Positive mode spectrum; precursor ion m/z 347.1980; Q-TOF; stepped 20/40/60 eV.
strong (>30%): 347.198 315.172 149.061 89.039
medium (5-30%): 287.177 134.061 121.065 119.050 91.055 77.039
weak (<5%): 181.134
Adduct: [M+H]+
Neutral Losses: CH4O (methanol) to 315.172
Formula: C19H26N2O4
Smiles: COCc1cccc(C(=O)N2CCC(C3CCC(C(N)=O)O3)CC2)c1
